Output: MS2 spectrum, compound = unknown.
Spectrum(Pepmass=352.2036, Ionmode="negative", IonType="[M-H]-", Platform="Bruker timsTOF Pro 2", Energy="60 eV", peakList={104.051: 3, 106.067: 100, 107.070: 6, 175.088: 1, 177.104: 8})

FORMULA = C21H27N3O2
SMILES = N(C)(CC(=O)Nc1ccc(C)cc1)C(=O)CNc1ccccc1C(C)C
